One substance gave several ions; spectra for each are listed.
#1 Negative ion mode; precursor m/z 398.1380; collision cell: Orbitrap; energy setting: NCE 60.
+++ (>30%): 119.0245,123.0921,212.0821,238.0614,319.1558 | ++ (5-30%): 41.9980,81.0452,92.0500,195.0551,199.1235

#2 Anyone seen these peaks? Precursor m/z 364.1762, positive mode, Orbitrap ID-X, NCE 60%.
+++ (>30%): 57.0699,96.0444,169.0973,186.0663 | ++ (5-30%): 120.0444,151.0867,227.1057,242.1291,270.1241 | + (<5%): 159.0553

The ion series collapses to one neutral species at 363.1686 from 398.1380 as [M+Cl]-; 363.1689 from 364.1762 as [M+H]+.
FORMULA	C20H21N5O2
FRAGMENTS	from the [M+Cl]- precursor, 238.0614 C13H8N3O2-; 212.0821 C12H10N3O-; 123.0921 C7H11N2-; 119.0245 C6H3N2O-; 41.9980 CNO-
SMILES	CC(C)(C)c1cc(C(=O)Nc2cccc(C(=O)Nc3ccncc3)c2)n[nH]1
